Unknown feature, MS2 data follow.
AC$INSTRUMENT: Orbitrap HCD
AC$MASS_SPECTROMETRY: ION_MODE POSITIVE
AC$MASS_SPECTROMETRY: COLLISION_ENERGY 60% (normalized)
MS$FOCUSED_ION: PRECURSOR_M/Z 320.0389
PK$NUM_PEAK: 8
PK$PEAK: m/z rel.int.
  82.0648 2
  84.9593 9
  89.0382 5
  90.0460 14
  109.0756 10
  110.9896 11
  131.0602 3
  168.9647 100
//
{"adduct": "[M+H]+", "neutral_mass": "319.0320", "formula": "C14H14BrN3O", "smiles": "Cc1ncnc(C(=O)NCc2ccc(Br)cc2)c1C"}
